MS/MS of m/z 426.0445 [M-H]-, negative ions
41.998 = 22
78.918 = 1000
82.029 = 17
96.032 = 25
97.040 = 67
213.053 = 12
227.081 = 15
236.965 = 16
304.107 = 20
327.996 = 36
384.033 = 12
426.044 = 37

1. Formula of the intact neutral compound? C20H18BrN3O3
2. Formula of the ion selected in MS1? C20H17BrN3O3-
3. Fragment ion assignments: 327.996 C16H11BrNO2-; 97.040 C4H5N2O-; 78.918 Br-
4. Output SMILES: Cc1cc(NC(=O)C(Cc2ccccc2)NC(=O)c2ccccc2Br)no1
5. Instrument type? Orbitrap ID-X
6. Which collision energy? NCE 15/20/60 merged
